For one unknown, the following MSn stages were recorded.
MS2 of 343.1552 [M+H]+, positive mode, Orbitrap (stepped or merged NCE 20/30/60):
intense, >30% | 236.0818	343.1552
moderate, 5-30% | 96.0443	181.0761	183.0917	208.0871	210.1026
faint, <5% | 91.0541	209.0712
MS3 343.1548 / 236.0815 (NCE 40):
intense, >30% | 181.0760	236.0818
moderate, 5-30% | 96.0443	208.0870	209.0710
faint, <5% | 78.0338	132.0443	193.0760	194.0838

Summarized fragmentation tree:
C21H19N4O+, minus C7H9N gives C14H10N3O+
From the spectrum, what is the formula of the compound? C21H18N4O. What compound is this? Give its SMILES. O=C(NCc1ccccc1)Nc1c(-c2ccccc2)nc2ccccn12. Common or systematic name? 1-BENZYL-3-{2-PHENYLIMIDAZO[1,2-A]PYRIDIN-3-YL}UREA.
